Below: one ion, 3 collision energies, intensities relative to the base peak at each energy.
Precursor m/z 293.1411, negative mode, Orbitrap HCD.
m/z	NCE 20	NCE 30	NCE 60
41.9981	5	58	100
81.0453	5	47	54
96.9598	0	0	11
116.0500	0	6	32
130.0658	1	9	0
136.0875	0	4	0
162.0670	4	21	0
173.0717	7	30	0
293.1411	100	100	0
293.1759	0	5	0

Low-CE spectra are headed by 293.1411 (C17H17N4O-); high-CE spectra are headed by 41.9981 (CNO-).
1. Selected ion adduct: [M-H]-
2. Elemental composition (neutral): C17H18N4O
3. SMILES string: O=C(Cn1ccc2ccccc21)NC1CCn2ccnc2C1
